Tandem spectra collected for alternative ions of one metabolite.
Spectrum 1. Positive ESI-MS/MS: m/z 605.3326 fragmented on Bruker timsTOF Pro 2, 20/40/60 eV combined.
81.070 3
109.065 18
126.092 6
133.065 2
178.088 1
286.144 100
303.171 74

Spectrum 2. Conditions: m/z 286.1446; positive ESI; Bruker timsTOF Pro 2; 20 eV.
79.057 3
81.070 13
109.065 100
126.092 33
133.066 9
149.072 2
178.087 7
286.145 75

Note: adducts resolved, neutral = 302.1627 from 605.3326 as [2M+H]+, 302.1639 from 286.1446 as [M+H-NH3]+.
{"formula": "C17H22N2O3", "fragments": "from the [2M+H]+ precursor, 303.171 C17H23N2O3+, 286.144 C17H20NO3+, 126.092 C7H12NO+, 109.065 C7H9O+, 81.070 C6H9+", "smiles": "NC(=O)C1CCCCC1NC(=O)C1CCOc2ccccc21", "name": "N-(2-carbamoylcyclohexyl)-3,4-dihydro-2H-1-benzopyran-4-carboxamide"}
